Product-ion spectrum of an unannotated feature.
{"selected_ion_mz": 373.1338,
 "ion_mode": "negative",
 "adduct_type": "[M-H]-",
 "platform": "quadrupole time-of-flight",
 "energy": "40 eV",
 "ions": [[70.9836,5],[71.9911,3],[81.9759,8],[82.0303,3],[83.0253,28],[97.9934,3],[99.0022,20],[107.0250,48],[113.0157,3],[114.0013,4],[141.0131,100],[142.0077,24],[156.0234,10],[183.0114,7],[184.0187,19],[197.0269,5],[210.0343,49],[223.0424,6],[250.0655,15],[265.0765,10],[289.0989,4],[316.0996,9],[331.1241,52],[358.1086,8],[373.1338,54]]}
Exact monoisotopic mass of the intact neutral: 374.1413. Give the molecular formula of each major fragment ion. 331.1241 C16H19N4O2S-; 210.0343 C8H8N3O2S-; 141.0131 C5H5N2OS-. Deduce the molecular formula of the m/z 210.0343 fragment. C8H8N3O2S-. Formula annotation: C18H22N4O3S. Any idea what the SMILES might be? COc1ccccc1N1CCC(NC(=O)c2csc(NC(C)=O)n2)CC1.
